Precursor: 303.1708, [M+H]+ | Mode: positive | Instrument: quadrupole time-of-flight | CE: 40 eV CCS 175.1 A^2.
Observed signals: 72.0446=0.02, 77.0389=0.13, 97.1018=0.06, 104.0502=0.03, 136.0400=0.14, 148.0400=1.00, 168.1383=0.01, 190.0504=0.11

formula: C17H22N2O3
smiles: CC1CCCCC1NC(=O)CCn1c(=O)oc2ccccc21
